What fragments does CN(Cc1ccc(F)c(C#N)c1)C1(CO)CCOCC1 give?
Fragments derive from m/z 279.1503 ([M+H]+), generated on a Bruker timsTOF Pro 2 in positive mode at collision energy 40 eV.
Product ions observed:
m/e, int, ion
79.055, 3, C6H7+
97.065, 11, C6H9O+
107.030, 5, C7H4F+
134.041, 100, C8H5FN+
136.056, 11, C8H7FN+
165.082, 4, C9H10FN2+
CCS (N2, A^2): 166.5
